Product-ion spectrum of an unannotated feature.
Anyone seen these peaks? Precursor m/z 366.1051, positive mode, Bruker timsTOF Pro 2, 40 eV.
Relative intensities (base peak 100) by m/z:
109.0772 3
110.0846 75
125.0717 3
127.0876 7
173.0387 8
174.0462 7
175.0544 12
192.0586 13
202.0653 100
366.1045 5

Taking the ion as [M+H]+, the neutral mass is 366.1051 - 1.0073 = 365.0978 Da.
Elemental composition C17H20ClN3O2S (+3.7 ppm, RDBE 9), picked from 118 formulas within 10 ppm.
Annotated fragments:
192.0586 C9H10N3S+, loss of C8H11ClO2
110.0846 C6H10N2+, loss of C11H11ClNO2S
109.0772 C6H9N2+, loss of C11H12ClNO2S
Taken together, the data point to C1CN(S(=O)(=O)c2c(C)nn(C)c2C)CC=C1c1ccccc1Cl (C17H20ClN3O2S).
